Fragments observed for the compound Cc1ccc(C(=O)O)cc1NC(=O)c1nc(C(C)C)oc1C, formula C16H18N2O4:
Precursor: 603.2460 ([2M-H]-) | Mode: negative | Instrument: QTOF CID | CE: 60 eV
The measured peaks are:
BEGIN PEAKS
301.1202/39 <C16H17N2O4->
257.1313/40 <C15H17N2O2->
187.0902/12
167.0825/43 <C8H11N2O2->
124.0757/61 <C7H10NO->
106.0652/100 <C7H8N->
END PEAKS
